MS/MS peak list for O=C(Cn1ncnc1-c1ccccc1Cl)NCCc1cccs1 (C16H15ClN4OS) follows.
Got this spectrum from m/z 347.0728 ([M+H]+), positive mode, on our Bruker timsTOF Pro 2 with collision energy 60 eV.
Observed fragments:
# High
97.011 [C5H5S+] 111.026 [C6H7S+] 138.011 180.033 [C8H7ClN3+]
# Mid
77.039 [C6H5+] 79.055 [C6H7+] 99.026 [C5H7S+] 102.034 117.045 123.026 130.040 144.056 [C8H6N3+] 153.022 192.033 [C9H7ClN3+]
# Low
90.034 93.057 125.016 126.011 126.037 [C6H8NS+] 165.021
